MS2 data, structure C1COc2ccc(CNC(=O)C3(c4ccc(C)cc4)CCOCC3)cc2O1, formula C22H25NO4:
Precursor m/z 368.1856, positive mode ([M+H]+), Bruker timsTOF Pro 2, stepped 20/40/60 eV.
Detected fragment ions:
picco 149.0606: 100 = C9H9O2+, picco 175.1126: 7 = C12H15O+, picco 123.0448: 7 = C7H7O2+, picco 77.0395: 4 = C6H5+, picco 121.0655: 4 = C8H9O+, picco 368.1865: 4 = C22H26NO4+, picco 105.0341: 2 = C7H5O+, picco 105.0705: 2 = C8H9+
